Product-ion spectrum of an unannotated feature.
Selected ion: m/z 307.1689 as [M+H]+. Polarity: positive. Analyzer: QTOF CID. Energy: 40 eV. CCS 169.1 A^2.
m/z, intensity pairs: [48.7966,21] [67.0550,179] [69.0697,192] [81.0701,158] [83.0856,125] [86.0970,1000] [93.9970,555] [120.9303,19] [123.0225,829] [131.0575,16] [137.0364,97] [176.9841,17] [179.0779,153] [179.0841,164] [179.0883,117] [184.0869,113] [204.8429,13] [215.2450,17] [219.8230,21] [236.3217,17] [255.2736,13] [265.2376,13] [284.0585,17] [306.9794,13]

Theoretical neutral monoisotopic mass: 306.1613. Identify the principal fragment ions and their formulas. 123.0225 C2H7N2O2S+; 93.9970 CH4NO2S+; 86.0970 C5H12N+. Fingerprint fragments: 86.0970 = leucine/isoleucine immonium. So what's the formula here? C13H26N2O4S. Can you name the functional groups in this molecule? carboxylic acid; sulfonamide. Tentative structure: CCC(C)C(NS(=O)(=O)N(C)C1CCCCC1)C(=O)O.
